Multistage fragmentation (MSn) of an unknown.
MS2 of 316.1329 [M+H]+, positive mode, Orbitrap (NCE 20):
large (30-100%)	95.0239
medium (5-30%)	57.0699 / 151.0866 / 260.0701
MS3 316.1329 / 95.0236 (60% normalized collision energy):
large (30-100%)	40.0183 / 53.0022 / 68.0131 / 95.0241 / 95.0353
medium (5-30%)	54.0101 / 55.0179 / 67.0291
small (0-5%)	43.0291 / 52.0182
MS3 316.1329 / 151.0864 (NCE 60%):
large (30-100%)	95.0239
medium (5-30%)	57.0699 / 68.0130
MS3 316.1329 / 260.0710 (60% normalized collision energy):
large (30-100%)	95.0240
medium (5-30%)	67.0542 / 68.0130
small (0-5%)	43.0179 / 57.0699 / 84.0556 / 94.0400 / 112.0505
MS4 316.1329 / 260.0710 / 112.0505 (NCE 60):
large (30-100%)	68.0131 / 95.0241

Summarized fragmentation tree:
C13H22N3O4S+, minus C9H19NO3S gives C4H3N2O+
C13H22N3O4S+, minus C5H11NO3S gives C8H11N2O+
C13H22N3O4S+, minus C4H8 gives C9H14N3O4S+, minus C5H8O3S gives C4H6N3O+
Q: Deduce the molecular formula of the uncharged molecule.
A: C13H21N3O4S
Q: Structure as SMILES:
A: C(=O)(NS(=O)(=O)C1CCCOC1)c1cnn(C(C)(C)C)c1
